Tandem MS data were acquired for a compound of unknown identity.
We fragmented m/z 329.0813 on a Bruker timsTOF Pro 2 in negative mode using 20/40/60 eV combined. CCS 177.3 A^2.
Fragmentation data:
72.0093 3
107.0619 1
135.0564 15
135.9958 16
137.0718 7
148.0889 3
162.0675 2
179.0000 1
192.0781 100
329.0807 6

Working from [M-H]-: M = 329.0813 + 1.0073 = 330.0886 Da.
Accurate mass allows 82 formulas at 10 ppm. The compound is C16H15ClN4O2 (+0.7 ppm, 11 rings plus double bonds).
Fragments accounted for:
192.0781 C9H10N3O2-, loss of C7H4ClN
137.0718 C7H9N2O-, loss of C9H5ClN2O
135.9958 C7H3ClN-, loss of C9H11N3O2
135.0564 C7H7N2O-, loss of C9H7ClN2O
Cleaved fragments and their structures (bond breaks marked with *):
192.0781 *C(=O)NCC1CCOC1c1cn[nH]c1
137.0718 *C1CCOC1c1cn[nH]c1
135.9958 *c1cc(C#N)ccc1Cl
135.0564 *C1CCOC1c1cn[nH]c1
Identified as 2-chloro-5-cyano-N-{[(2S,3R)-2-(1H-pyrazol-4-yl)oxolan-3-yl]methyl}benzamide (C16H15ClN4O2); SMILES: N#Cc1ccc(Cl)c(C(=O)NCC2CCOC2c2cn[nH]c2)c1
